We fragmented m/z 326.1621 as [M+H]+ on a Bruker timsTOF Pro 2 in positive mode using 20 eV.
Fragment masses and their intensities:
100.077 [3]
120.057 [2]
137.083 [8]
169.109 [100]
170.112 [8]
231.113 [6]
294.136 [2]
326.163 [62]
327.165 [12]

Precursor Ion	C17H20N5O2+
Formula	C17H19N5O2
Rdbe	11
Groups	amide; methoxy; nitrile; benzene ring; pyrrolidine
Smiles	COC1CC(c2ncn[nH]2)N(C(=O)CCc2ccc(C#N)cc2)C1
